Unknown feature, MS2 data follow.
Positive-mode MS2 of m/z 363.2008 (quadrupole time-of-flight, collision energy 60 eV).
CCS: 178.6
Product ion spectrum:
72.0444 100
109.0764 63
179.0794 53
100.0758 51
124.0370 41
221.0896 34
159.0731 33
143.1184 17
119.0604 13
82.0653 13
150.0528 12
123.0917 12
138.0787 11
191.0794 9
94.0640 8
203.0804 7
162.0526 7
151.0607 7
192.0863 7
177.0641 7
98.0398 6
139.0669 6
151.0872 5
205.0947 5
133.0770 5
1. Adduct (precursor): [M+H]+
2. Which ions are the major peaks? 221.0896 C9H12F3N2O+, 179.0794 C7H10F3N2+, 109.0764 C6H9N2+, 100.0758 C5H10NO+, 72.0444 C3H6NO+
3. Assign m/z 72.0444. C3H6NO+
4. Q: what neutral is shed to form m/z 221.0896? C7H14N2O
5. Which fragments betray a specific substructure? 100.0758 = methylene-morpholinium
6. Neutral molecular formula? C16H25F3N4O2
7. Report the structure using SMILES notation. n1(CC(F)(F)F)nc(C)c(C2COCCN2C(=O)N(CC)CC)c1C
